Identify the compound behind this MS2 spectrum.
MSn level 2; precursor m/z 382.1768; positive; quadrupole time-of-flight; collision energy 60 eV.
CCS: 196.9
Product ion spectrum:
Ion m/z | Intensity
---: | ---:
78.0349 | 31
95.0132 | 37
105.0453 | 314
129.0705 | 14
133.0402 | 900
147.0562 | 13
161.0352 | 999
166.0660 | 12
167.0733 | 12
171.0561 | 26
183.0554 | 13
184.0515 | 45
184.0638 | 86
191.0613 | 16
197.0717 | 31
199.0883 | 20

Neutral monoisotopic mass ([M+H]+): 382.1768 - 1.0073 = 381.1695 Da
Candidates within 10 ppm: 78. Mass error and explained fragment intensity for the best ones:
C14H23N9O2S 0.0 ppm, 97%
C21H23N3O4 +1.8 ppm, 97%
C15H24N7O3P +4.5 ppm, 99%
Fragment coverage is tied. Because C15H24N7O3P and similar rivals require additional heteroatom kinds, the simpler C21H23N3O4 is chosen (+1.8 ppm; RDBE 12).
Observed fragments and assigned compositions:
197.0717 C12H9N2O+, loss of C9H15NO3
184.0638 C11H8N2O+, loss of C10H16NO3
184.0515 C10H6N3O+, loss of C11H18O3
161.0352 C8H5N2O2+, loss of C13H19NO2
133.0402 C7H5N2O+, loss of C14H19NO3
105.0453 C6H5N2+, loss of C15H19NO4
95.0132 C5H3O2+, loss of C16H21N3O2
Annotated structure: 1-cyclopentyl-5-[2-(furan-2-yl)morpholine-4-carbonyl]-2,3-dihydro-1H-1,3-benzodiazol-2-one (C21H23N3O4), O=C(c1ccc2c(c1)[nH]c(=O)n2C1CCCC1)N1CCOC(c2ccco2)C1
Stereochemistry: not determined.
